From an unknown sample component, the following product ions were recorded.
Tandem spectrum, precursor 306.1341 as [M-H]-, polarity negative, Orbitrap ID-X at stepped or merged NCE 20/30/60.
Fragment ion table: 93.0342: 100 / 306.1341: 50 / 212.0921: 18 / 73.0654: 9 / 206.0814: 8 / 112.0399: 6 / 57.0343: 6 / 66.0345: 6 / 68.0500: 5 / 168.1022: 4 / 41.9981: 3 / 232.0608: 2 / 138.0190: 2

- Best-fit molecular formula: C16H21NO5
- Connectivity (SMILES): CC(C)(C)OC(=O)N1CC(Oc2ccccc2)CC1C(=O)O
